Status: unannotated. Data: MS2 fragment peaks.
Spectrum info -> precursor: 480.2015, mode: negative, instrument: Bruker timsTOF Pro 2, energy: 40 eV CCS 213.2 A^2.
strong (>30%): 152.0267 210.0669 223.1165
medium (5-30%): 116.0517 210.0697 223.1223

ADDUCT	[M+HCOO]-
NEUTRAL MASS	435.2037
PRECURSOR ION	C22H31ClN5O5-
FRAGMENTS	210.0697 C11H13ClNO-, 152.0267 C8H7ClN-, 116.0517 C8H6N-
FORMULA	C21H30ClN5O3
RDBE	9
GROUPS	tertiary amine; urea; benzene ring; piperidine; morpholine; aryl chloride
SMILES	O=C(NCC(c1ccc(Cl)cc1)N1CCOCC1)N1CCC(N2CCNC2=O)CC1
